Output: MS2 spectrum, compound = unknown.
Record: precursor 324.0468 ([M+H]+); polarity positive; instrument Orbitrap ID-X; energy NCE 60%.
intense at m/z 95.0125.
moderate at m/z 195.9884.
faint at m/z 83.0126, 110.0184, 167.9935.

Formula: C13H13N3O3S2
Smiles: Cc1sc(NC(=S)NC(=O)c2ccco2)c(C(N)=O)c1C
Name: N-[(3-carbamoyl-4,5-dimethylthiophen-2-yl)carbamothioyl]furan-2-carboxamide
